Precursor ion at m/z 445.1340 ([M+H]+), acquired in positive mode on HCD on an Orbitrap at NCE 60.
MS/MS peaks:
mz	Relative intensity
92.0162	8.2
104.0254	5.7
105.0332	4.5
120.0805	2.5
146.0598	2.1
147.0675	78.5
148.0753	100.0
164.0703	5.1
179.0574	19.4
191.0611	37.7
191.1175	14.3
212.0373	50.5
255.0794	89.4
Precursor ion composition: C21H22FN4O4S+. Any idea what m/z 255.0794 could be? C11H15N2O3S+. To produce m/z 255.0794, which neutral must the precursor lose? C10H7FN2O. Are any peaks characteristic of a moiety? 105.0332 = benzoyl. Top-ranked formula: C21H21FN4O4S. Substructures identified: amide, sulfonamide, benzene ring, aryl fluoride. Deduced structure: CN(C)S(=O)(=O)c1ccc(C(=O)NCCOc2ccc(-c3ccc(F)cc3)nn2)cc1.
